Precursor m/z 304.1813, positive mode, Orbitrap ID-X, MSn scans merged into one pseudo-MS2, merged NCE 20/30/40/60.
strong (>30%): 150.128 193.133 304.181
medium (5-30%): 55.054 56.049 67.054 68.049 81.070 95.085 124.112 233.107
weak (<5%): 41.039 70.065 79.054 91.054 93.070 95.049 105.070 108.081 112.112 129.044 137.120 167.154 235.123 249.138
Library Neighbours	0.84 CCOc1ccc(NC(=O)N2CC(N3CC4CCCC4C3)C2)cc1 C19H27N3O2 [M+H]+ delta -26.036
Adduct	[M+H]+
Candidate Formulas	C7H20F3N9O (-0.9 ppm), C20H21N3 (+1.6 ppm), C12H22F5N3 (+2.1 ppm), C17H22FN3O (-2.2 ppm), C10H19F2N9 (+2.9 ppm); 8 CHNOPSFCl formulas within 5 ppm
Formula	C17H22FN3O
Smiles	O=C(Nc1ccccc1F)N1CC(N2CC3CCCC3C2)C1
